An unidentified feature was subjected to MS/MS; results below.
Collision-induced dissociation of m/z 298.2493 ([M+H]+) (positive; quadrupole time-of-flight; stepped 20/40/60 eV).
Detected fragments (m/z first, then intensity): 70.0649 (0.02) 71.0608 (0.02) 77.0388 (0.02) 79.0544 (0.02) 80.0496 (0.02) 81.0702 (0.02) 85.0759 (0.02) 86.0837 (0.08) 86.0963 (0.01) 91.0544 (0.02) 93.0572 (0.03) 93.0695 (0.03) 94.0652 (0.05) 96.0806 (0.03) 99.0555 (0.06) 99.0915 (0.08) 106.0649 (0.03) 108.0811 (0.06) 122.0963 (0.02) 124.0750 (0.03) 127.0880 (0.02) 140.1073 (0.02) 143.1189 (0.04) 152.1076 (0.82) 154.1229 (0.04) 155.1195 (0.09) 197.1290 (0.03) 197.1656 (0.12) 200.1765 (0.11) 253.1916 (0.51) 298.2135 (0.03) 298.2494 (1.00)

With [M+H]+ as the ion type, we get M = 298.2493 - 1.0073 = 297.2420.
Mass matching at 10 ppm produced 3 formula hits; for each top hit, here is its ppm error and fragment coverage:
C16H31N3O2 +1.3 ppm, 92%
C9H28FN9O +6.5 ppm, 27%
C14H30F3N3 +9.6 ppm, 4%
Preferred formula C16H31N3O2 -- +1.3 ppm, RDBE 3, strongest fragment support.
Fragments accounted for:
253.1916 C14H25N2O2+, loss of dimethylamine or ethylamine (C2H7N)
200.1765 C10H22N3O+, loss of C6H10O
197.1656 C11H21N2O+, loss of C5H11NO
155.1195 C8H15N2O+, loss of C8H17NO
152.1076 C9H14NO+, loss of C7H18N2O
108.0811 C7H10N+, loss of C9H22N2O2
99.0915 C5H11N2+, loss of C11H21NO2
99.0555 C4H7N2O+, loss of C12H25NO
86.0837 C4H10N2+, loss of C12H22NO2
Portions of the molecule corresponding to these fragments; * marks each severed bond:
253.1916 *C1CN(CC(=O)NC(C)CC)CC12CCOCC2
200.1765 *C(CN(*)CC(=O)NC(C)CC)N(C)C
197.1656 *CN1CC(N(C)C)C2(CCOCC2)C1
155.1195 *CN(C*)CC(=O)NC(C)CC
The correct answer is N-(butan-2-yl)-2-[4-(dimethylamino)-8-oxa-2-azaspiro[4.5]decan-2-yl]acetamide, C16H31N3O2, SMILES CCC(C)NC(=O)CN1CC(N(C)C)C2(CCOCC2)C1.
